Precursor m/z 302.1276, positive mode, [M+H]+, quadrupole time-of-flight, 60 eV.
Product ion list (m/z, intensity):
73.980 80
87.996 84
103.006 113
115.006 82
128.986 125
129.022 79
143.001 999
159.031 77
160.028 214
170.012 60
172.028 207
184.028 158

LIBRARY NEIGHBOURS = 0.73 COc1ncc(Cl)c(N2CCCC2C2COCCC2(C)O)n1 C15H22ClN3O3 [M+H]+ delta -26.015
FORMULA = C13H20ClN3O3
FRAGMENTS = 184.028 C7H7ClN3O+; 172.028 C6H7ClN3O+; 170.012 C6H5ClN3O+; 160.028 C5H7ClN3O+; 143.001 C5H4ClN2O+; 128.986 C4H2ClN2O+; 115.006 C4H4ClN2+; 103.006 C3H4ClN2+
GROUPS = methoxy; morpholine; pyrimidine; aryl chloride
SMILES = COCC1CN(c2nc(OC)ncc2Cl)CC(C)(C)O1
NAME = 4-(5-chloro-2-methoxypyrimidin-4-yl)-6-(methoxymethyl)-2,2-dimethylmorpholine
